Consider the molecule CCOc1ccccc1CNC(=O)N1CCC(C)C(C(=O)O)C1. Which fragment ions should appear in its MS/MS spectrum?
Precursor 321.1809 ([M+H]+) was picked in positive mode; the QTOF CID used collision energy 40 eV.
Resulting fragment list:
peaks = {
    77.039: (4, "C6H5+"),
    79.055: (5, "C6H7+"),
    91.055: (100, "C7H7+"),
    98.097: (29, "C6H12N+"),
    105.071: (5, "C8H9+"),
    107.050: (22, "C7H7O+"),
    107.086: (25, "C8H11+"),
    115.055: (3, "C9H7+"),
    117.071: (8, "C9H9+"),
    126.092: (12, "C7H12NO+"),
    135.081: (78, "C9H11O+"),
    142.087: (16, "C7H12NO2+"),
    144.102: (7, "C7H14NO2+")
}
Collision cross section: 172.7
